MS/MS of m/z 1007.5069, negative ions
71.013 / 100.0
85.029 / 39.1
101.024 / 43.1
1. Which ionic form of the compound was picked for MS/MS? [M+HCOO]-
2. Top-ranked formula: C47H78O20
3. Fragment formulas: 101.024 C4H5O3-; 85.029 C4H5O2-; 71.013 C3H3O2-
4. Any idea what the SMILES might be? COC1CC(OC2CCC3(C)C(=CCC4C3CCC3(C)C(C(C)OC5OC(COC6OC(CO)C(O)C(O)C6O)C(O)C(O)C5O)CCC43O)C2)OC(C)C1OC1OC(C)C(O)C(OC)C1O
5. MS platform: Orbitrap ID-X
6. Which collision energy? 60% (normalized)
